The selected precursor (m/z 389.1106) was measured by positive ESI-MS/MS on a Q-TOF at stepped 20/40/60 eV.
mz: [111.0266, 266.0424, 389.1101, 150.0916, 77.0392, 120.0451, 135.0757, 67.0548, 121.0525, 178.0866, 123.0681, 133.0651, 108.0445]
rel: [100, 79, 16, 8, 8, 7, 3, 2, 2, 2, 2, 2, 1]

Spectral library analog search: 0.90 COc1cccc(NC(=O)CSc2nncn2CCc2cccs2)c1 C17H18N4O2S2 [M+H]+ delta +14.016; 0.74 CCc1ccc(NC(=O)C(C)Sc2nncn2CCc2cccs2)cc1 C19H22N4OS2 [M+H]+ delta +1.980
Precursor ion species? [M+H]+
Possible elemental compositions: C15H21N2O8P (-0.6 ppm), C18H20N4O2S2 (+1.4 ppm), C29H12N2 (+8.4 ppm); 171 CHNOPSFCl formulas within 10 ppm
Formula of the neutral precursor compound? C18H20N4O2S2
Which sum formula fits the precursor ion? C18H21N4O2S2+
Which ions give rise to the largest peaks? 266.0424 C11H12N3OS2+, 150.0916 C9H12NO+, 120.0451 C7H6NO+, 111.0266 C6H7S+, 77.0392 C6H5+
What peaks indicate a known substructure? 77.0392 = phenyl
Which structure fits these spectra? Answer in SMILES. COc1ccccc1NC(=O)C(C)Sc1nncn1CCc1cccs1
